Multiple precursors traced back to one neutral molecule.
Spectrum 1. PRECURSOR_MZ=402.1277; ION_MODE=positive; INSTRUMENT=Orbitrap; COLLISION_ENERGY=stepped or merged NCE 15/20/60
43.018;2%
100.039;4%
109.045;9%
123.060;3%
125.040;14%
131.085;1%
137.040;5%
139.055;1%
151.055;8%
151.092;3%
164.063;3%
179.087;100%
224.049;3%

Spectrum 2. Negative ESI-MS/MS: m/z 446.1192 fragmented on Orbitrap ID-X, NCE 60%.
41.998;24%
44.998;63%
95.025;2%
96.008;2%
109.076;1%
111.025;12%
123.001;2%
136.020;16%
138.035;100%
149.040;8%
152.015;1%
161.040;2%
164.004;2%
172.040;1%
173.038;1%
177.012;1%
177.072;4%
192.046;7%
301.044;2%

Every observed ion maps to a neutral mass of 401.1204 from 402.1277 as [M+H]+, 401.1210 from 446.1192 as [M+HCOO]-.
1. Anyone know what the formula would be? C20H20FN3O3S
2. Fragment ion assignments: from the [M+HCOO]- precursor, 111.025 C6H4FO-; 41.998 CNO-
3. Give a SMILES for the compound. CC1(C)CC(NC(=O)CCc2nc(-c3cccs3)no2)c2ccc(F)cc2O1
